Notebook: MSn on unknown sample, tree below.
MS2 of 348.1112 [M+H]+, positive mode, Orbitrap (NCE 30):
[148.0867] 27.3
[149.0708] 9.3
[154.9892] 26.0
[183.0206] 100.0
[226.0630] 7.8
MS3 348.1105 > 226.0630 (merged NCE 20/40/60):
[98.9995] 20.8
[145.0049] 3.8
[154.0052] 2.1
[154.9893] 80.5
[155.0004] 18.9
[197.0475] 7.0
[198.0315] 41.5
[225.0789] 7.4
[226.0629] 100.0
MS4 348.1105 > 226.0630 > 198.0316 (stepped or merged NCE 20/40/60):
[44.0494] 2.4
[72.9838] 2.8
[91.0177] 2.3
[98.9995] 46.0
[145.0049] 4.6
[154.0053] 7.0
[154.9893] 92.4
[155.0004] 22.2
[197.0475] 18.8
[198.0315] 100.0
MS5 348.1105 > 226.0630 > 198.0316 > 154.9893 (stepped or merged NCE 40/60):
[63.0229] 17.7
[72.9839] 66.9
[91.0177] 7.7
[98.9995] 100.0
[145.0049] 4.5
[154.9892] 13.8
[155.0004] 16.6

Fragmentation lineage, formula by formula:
C17H19ClN3O3+ -(C6H6N2O)-> C11H13ClNO2+ -(C2H4)-> C9H9ClNO2+ -(C2H5N)-> C7H4ClO2+
Which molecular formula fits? C17H18ClN3O3. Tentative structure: CCOc1ccc(C(=O)NCCNC(=O)c2ccccn2)cc1Cl.
